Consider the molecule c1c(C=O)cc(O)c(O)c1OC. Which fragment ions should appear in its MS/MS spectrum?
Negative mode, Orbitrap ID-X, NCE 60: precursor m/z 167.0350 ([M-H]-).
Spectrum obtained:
Major at m/z 152.011 [C7H4O4-]	124.016 [C6H4O3-].
Moderate at m/z 123.008 [C6H3O3-].
